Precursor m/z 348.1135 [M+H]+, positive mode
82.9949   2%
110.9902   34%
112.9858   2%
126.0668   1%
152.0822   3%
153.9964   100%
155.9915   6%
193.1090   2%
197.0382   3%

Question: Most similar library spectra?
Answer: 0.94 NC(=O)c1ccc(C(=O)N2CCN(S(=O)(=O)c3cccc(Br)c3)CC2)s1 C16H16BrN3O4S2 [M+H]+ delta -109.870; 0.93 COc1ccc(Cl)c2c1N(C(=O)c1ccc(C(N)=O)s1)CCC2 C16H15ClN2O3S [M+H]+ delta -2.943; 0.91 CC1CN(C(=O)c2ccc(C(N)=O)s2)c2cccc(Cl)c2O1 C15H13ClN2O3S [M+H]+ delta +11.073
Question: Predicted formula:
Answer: C15H17N5O3S
Question: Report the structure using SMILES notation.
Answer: C(N)(=O)c1ccc(C(=O)N2CCN(c3nccc(OC)n3)CC2)s1
Question: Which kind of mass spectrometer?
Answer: Bruker timsTOF Pro 2
Question: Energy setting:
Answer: 40 eV
Question: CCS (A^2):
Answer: 172.9
